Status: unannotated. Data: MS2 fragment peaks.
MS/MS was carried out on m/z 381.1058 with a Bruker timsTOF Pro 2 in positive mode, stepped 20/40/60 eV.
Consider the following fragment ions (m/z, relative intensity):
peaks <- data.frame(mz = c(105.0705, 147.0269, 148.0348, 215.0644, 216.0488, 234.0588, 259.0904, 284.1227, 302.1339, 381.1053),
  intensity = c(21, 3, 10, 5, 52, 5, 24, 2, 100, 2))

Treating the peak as [M+H]+ leaves a neutral of 381.1058 - 1.0073 = 380.0985 Da.
Only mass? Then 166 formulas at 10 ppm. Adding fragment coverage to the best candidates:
C13H21N2O9P +0.1 ppm, 100%
C14H21ClN2O8 -0.3 ppm, 100%
C19H19F2O4P -1.0 ppm, 100%
C16H20N4O3S2 +2.2 ppm, 100%
Tie-break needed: C16H20N4O3S2 = C13H21N2O9P on fragment coverage. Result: C16H20N4O3S2 (+2.2 ppm, RDBE 9).
Key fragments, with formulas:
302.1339 C16H20N3OS+, loss of HNO2S
259.0904 C14H15N2OS+, loss of C2H6N2O2S
216.0488 C12H10NOS+, loss of C4H11N3O2S
215.0644 C12H11N2S+, loss of C4H10N2O3S
105.0705 C8H9+, loss of C8H12N4O3S2
Structure: Cc1ccc(Cc2nc(C(=O)N3CCN(S(N)(=O)=O)CC3)cs2)cc1 (C16H20N4O3S2).
